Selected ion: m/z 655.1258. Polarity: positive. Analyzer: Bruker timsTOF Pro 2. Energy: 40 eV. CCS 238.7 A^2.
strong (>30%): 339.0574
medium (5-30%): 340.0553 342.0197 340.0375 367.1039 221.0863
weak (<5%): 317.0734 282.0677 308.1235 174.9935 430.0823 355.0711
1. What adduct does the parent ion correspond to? [2M+Na]+
2. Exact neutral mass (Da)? 316.0682
3. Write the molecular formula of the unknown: C16H13FN2O2S
4. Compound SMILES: COc1cc(F)cc(CNC(=O)c2ccc3ncsc3c2)c1
